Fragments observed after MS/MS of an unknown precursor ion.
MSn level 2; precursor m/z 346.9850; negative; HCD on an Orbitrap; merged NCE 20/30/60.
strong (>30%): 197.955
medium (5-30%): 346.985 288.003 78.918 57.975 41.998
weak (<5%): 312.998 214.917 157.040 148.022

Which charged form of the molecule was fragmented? [M-H]-. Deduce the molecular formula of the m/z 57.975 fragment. CNS-. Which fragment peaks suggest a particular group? 78.918 = bromide; 41.998 = cyanate. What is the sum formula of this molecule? C15H13BrN2OS. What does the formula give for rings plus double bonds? 10. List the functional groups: amide; benzene ring; aryl bromide. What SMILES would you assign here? O=C(NC(=S)NCc1ccccc1)c1ccc(Br)cc1.
